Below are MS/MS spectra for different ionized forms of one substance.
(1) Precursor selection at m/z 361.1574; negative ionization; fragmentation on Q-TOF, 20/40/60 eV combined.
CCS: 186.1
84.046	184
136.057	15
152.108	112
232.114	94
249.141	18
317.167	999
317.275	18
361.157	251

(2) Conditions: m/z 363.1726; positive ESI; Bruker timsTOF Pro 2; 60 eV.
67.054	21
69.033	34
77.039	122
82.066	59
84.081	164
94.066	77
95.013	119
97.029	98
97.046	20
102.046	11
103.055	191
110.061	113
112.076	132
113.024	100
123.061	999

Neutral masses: 362.1647 from 361.1574 as [M-H]-, 362.1653 from 363.1726 as [M+H]+.
{"formula": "C19H23FN2O4", "fragments": "from the [M-H]- precursor, 317.167 C18H22FN2O2-, 232.114 C14H15FNO-, 152.108 C9H14NO-, 84.046 C4H6NO-", "smiles": "O=C(NCc1ccc(C)c(F)c1)C1CCN(C(=O)C2(C(=O)O)CC2)CC1"}
